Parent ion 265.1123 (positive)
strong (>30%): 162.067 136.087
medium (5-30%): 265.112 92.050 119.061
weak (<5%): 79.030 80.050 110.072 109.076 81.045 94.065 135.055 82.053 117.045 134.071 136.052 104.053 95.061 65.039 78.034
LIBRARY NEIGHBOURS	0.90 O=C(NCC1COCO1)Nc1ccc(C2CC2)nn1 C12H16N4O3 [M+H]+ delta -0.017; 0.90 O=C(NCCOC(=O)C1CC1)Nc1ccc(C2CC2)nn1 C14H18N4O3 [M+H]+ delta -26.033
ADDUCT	[M+H]+
NEUTRAL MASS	264.1045
FORMULA	C12H16N4OS
SMILES	O=C(NCC1CSC1)Nc1ccc(C2CC2)nn1
INSTRUMENT	Bruker timsTOF Pro 2
COLLISION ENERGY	stepped 20/40/60 eV
CCS	164.9
